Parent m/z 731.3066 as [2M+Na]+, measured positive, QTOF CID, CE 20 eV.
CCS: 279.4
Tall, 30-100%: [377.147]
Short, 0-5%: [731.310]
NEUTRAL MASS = 354.1580
FORMULA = C20H22N2O4
